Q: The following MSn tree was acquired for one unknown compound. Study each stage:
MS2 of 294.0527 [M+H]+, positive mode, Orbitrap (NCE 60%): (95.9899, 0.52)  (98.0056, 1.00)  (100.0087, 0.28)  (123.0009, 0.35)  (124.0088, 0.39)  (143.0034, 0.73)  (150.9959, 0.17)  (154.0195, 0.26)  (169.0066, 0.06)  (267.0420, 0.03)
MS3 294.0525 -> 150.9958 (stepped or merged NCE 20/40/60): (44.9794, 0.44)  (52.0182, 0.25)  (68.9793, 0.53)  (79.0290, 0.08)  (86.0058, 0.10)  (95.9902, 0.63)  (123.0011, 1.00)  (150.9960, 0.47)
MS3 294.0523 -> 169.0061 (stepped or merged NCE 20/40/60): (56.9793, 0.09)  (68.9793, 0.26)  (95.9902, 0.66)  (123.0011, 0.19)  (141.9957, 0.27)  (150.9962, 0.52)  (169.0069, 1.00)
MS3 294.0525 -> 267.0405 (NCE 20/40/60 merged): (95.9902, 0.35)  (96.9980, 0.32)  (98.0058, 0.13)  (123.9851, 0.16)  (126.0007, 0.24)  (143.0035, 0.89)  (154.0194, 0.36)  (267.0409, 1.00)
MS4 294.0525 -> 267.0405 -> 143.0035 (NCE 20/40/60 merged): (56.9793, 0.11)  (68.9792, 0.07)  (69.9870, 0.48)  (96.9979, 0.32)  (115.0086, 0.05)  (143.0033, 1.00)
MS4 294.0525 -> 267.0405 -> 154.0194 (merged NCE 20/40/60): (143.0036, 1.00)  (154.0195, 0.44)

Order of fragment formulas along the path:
C10H11F3N3O2S+ -(C4H8F3NO)-> C6H3N2OS+
C10H11F3N3O2S+ -(CHN)-> C9H10F3N2O2S+
Q: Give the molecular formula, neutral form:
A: C10H10F3N3O2S
Q: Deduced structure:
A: O=C(NCC(C)(O)C(F)(F)F)c1csc2cncn12
